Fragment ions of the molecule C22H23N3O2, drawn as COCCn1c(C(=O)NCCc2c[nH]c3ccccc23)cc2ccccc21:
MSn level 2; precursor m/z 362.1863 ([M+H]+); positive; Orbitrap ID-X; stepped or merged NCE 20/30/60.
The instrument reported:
+++ (over 30%): [144.081 / 170.060 / 202.086]
++ (5 to 30%): [59.049 / 115.054 / 142.065 / 143.073 / 144.044 / 174.091 / 176.107 / 187.087 / 362.186]
